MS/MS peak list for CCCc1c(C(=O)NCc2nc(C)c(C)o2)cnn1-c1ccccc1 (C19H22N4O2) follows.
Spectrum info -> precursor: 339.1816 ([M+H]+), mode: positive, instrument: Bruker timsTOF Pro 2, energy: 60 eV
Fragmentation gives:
77.0388	394	C6H5+
130.0656	469
143.0712	558
144.0784	536
156.0710	373
169.0771	655	C11H9N2+
183.0562	999	C11H7N2O+
184.0636	675	C11H8N2O+
